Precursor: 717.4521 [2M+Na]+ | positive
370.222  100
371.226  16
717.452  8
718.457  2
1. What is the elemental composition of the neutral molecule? C18H29N5O2
2. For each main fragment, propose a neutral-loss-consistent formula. 370.222 C18H29N5NaO2+
3. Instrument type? Bruker timsTOF Pro 2
4. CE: 20/40/60 eV combined
5. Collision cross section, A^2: 277.8
